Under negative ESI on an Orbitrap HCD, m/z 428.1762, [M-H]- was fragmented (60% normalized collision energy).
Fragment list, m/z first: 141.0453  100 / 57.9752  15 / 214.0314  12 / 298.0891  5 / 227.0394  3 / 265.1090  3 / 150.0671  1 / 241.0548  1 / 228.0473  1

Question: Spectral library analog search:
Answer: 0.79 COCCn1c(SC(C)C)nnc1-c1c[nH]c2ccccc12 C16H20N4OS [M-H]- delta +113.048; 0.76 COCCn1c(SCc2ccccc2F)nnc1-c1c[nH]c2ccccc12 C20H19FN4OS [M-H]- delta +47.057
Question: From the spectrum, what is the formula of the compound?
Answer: C21H27N5O3S
Question: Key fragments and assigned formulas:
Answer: 227.0394 C11H7N4S-; 57.9752 CNS-
Question: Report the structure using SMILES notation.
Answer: COCCCNC(=O)CSc1nnc(-c2c[nH]c3ccccc23)n1CC1CCCO1
